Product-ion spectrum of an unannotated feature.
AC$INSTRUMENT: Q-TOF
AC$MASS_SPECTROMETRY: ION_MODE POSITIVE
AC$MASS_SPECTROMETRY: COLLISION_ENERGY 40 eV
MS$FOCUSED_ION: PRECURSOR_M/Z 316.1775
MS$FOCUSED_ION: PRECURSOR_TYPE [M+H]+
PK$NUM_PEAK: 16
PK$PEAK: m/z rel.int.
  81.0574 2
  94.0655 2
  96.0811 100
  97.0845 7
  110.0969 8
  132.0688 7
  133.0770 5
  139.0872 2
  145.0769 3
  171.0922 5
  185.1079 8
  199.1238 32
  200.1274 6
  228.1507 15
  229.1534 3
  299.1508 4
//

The [M+H]+ assignment implies a neutral mass of 316.1775 - 1.0073 = 315.1702 Da.
Against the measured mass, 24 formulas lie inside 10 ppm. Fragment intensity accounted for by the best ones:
C13H22FN5O3 -1.4 ppm, 74%
C16H21N5O2 +2.2 ppm, 96%
C13H25N5O2S -8.5 ppm, 72%
C11H19F2N9 -9.3 ppm, 87%
C14H20F3N5 +10.0 ppm, 64%
Evidence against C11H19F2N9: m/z 139.0872 is matched only by C7H11N2O+ from C16H21N5O2.
Most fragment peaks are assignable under C16H21N5O2, so it is kept (+2.2 ppm, RDBE 9).
Observed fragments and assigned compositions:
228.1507 C14H18N3+, loss of C2H4N2O2
199.1238 C13H15N2+, loss of C3H7N3O2
185.1079 C12H13N2+, loss of C4H9N3O2
110.0969 C7H12N+, loss of C9H10N4O2
96.0811 C6H10N+, loss of C10H12N4O2
Substructures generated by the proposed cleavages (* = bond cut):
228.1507 *CN1CCC(Cc2nc3ccccc3[nH]2)CC1
199.1238 *CCC(CC*)Cc1nc2ccccc2[nH]1
110.0969 *CC1CCN(C*)CC1
With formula C16H21N5O2, the structure that explains the spectrum is NC(=O)NC(=O)CN1CCC(Cc2nc3ccccc3[nH]2)CC1.
